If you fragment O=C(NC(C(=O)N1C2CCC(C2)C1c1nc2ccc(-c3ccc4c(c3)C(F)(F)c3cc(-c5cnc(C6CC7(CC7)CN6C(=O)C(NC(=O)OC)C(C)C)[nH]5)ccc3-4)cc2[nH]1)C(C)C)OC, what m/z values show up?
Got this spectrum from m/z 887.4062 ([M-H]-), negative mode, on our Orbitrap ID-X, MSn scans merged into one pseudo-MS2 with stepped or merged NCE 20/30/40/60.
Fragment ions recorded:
strong (>30%): 141.066 [C6H9N2O2-]
medium (5-30%): 855.375 730.331 392.107 98.012 97.004 41.998 [CNO-]
weak (<5%): 448.099
